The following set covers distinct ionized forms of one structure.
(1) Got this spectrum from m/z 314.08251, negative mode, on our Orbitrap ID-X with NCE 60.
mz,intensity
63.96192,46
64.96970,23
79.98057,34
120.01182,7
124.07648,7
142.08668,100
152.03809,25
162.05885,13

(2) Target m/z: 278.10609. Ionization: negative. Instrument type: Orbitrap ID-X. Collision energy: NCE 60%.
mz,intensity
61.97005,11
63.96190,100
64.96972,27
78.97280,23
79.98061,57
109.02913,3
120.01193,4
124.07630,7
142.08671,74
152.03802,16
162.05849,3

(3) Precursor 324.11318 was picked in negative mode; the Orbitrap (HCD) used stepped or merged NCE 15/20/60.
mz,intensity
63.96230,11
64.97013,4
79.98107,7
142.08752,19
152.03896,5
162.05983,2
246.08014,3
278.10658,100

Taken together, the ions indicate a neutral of 279.1131 from 314.08251 as [M+Cl]-, 279.1134 from 278.10609 as [M-H]-, 279.1150 from 324.11318 as [M+HCOO]-.
Formula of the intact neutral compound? C11H21NO5S
Which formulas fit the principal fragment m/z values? from the [M+Cl]- precursor, 152.03809 C4H10NO3S-, 142.08668 C7H12NO2-, 79.98057 H2NO2S-, 64.96970 HO2S-, 63.96192 O2S-
What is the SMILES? COCC(C)S(=O)(=O)NC1CCC(C(=O)O)CC1
